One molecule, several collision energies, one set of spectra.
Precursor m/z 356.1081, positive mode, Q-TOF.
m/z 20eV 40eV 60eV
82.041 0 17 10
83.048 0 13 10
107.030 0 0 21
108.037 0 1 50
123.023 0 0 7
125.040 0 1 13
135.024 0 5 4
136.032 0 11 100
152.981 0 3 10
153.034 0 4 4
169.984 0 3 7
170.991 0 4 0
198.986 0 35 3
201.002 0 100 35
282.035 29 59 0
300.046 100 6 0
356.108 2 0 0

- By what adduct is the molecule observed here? [M+H]+
- Composition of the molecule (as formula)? C15H18FN3O4S
- Structure, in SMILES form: S(=O)(=O)(Nc1cnn(C(C)(C)C)c1)c1cc(C(=O)O)cc(F)c1C
